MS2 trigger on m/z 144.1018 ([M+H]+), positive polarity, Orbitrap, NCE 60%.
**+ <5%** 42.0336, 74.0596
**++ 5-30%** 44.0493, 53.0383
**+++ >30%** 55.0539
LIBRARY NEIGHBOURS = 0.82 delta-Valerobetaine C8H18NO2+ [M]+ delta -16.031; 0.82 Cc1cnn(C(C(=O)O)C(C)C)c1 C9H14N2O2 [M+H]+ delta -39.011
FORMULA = C7H13NO2
FRAGMENTS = 55.0539 C4H7+; 53.0383 C4H5+; 44.0493 C2H6N+
SMILES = CN(CC(=O)O)C1CCC1
NAME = 2-[cyclobutyl(methyl)amino]acetic acid
